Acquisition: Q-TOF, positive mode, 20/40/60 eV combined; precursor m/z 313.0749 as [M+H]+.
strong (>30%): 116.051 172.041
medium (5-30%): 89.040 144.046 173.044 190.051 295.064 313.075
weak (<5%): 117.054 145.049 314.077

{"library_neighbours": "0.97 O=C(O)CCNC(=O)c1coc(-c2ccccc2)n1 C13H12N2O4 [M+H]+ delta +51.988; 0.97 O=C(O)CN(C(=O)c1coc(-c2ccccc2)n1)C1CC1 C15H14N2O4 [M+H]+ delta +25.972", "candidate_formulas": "C13H14FN2O4P (+0.3 ppm), C12H16ClF3N2S (+0.5 ppm), C17H13ClN2O2 (+3.4 ppm), C8H14F5N2O3P (+4.5 ppm), C12H14Cl2N6 (+6.2 ppm); 73 CHNOPSFCl formulas within 10 ppm", "formula": "C17H13ClN2O2", "smiles": "c1(C)ccc(NC(=O)c2coc(-c3ccccc3)n2)c(Cl)c1"}
